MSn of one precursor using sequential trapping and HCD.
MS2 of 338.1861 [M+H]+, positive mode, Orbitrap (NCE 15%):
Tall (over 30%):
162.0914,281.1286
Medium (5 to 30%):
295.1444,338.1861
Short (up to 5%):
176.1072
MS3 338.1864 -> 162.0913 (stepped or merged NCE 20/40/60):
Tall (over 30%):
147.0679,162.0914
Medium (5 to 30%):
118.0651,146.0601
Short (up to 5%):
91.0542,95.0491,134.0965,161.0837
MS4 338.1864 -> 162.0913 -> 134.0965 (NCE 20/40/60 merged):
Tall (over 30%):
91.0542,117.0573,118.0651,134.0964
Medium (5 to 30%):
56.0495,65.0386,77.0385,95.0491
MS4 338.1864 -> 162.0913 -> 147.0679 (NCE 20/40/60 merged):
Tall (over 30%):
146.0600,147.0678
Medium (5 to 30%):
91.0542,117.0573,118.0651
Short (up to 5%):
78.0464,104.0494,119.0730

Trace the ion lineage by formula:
C20H24N3O2+ -(C10H12N2O)-> C10H12NO+ -(CO)-> C9H12N+
C20H24N3O2+ -(C10H12N2O)-> C10H12NO+ -(CH3)-> C9H9NO+
Proposed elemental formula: C20H23N3O2. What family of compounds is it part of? Organoheterocyclic compounds > Indoles and derivatives > Pyrroloindoles. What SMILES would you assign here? CN1CCC2(C)c3cc(OC(=O)Nc4ccccc4)ccc3N(C)C12. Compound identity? Phenserine.
